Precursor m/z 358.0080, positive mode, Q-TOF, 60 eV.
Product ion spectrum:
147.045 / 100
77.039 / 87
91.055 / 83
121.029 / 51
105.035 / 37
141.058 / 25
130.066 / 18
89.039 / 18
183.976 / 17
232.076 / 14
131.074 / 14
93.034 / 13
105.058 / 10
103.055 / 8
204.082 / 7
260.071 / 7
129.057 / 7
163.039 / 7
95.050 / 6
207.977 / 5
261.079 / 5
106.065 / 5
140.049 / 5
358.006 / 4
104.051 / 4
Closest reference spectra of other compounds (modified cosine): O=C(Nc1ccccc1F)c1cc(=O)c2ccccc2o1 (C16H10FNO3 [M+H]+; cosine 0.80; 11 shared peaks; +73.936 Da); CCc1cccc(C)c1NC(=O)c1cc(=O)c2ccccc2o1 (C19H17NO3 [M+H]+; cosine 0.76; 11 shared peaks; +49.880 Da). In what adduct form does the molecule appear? [M+H]+. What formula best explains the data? C17H12BrNO3. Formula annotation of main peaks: 232.076 C16H10NO+, 183.976 C7H7BrN+, 147.045 C9H7O2+, 105.058 C7H7N+, 103.055 C8H7+, 91.055 C7H7+, 89.039 C7H5+, 77.039 C6H5+. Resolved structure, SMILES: O=c1cc(C(=O)Nc2ccc(Br)cc2C)oc2ccccc12.
